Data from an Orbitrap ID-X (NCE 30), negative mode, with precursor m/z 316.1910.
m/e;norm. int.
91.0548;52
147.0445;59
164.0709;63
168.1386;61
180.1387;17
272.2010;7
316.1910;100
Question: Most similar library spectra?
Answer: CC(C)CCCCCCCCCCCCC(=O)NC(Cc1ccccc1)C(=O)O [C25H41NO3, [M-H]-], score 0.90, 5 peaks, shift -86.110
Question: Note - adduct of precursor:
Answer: [M-H]-
Question: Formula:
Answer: C19H27NO3
Question: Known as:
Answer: nateglinide
Question: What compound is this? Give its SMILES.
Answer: CC(C)C1CCC(C(=O)NC(Cc2ccccc2)C(=O)O)CC1
